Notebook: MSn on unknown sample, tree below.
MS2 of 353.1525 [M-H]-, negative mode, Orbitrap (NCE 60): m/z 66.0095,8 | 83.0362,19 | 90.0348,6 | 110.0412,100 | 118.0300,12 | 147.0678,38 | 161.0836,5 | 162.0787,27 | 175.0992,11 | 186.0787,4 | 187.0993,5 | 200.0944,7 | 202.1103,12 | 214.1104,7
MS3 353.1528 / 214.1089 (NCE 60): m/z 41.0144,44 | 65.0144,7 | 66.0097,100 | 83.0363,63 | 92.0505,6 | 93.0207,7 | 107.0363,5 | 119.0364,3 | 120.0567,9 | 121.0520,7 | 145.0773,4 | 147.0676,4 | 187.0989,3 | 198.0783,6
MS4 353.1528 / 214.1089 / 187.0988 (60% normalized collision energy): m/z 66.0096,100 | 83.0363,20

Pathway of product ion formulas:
C18H18FN6O-, minus C7H6FNO gives C11H12N5-, minus CHN gives C10H11N4-
Neutral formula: C18H19FN6O
Q: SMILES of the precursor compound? CCc1cc(NC2CCCN(c3ccccc3F)C2=O)n2ncnc2n1
